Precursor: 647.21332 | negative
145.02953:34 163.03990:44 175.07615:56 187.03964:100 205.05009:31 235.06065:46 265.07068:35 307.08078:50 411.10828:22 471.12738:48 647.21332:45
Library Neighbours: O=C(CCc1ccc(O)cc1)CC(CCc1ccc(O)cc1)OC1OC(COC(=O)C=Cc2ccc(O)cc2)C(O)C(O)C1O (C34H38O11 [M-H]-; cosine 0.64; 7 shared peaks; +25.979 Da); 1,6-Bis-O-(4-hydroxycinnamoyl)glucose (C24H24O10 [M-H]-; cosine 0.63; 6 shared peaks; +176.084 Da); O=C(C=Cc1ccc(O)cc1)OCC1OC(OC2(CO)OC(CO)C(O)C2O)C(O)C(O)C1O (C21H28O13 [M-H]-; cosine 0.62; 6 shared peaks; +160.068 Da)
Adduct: [M-H]-
Formula: C35H36O12
Fragments: 307.08078 C15H15O7-; 187.03964 C11H7O3-; 175.07615 C11H11O2-
Groups: ester; phenol; alcohol; benzene ring
Name: feroxin B
Smiles: CC1CC(OC2OC(COC(=O)C=Cc3ccc(O)cc3)C(OC(=O)C=Cc3ccc(O)cc3)C(O)C2O)Cc2cc(O)cc(O)c21
Instrument: Orbitrap ID-X
Collision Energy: NCE 20%
